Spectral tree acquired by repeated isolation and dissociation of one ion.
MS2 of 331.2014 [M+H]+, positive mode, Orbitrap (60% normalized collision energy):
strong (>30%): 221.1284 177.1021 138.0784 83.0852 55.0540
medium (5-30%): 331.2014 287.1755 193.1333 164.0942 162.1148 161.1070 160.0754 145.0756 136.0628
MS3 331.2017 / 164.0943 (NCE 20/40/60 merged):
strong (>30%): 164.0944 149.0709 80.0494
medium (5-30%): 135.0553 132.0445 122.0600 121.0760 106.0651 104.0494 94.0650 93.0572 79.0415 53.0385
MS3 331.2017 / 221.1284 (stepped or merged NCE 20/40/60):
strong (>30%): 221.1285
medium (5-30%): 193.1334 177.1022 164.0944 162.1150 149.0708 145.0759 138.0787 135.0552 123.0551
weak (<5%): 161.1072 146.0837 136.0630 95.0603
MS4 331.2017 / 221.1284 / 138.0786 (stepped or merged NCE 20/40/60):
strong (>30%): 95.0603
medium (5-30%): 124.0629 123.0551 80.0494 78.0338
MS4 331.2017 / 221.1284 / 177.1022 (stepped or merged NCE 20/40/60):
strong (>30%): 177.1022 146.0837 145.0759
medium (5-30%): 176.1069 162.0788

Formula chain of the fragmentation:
C19H27N2O3+, minus C10H15O2 gives C9H12N2O+
C19H27N2O3+, minus C7H10O gives C12H17N2O2+, minus C5H7O gives C7H10N2O+
C19H27N2O3+, minus C7H10O gives C12H17N2O2+, minus C2H4O gives C10H13N2O+
Q: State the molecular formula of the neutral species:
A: C19H26N2O3
Q: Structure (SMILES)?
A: COc1cc(NC(=O)C2CCCCC2)ccc1N1CCCCC1=O
